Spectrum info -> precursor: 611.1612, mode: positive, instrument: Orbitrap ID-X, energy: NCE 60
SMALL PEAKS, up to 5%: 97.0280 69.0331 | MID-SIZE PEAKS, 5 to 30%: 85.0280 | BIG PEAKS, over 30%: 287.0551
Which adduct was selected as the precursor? [M+H]+. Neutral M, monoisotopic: 610.1534. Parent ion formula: C27H31O16+. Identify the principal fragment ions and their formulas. 287.0551 C15H11O6+; 85.0280 C4H5O2+; 69.0331 C4H5O+. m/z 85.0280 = C4H5O2+. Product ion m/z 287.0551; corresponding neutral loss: C12H20O10. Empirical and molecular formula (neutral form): C27H30O16. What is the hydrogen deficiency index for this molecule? 13. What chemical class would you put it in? Phenylpropanoids and polyketides > Flavonoids. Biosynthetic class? Shikimates and Phenylpropanoids > Flavonoids. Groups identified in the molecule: phenol, alcohol, glycoside, benzene ring. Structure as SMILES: O1C(CO)C(O)C(O)C(O)C1Oc1c(-c2ccc(O)cc2)oc2cc(OC3OC(CO)C(O)C(O)C3O)cc(O)c2c1=O.
